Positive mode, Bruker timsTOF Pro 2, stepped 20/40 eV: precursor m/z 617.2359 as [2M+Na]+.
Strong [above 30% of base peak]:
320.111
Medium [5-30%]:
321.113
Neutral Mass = 297.1226
Formula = C15H15N5O2
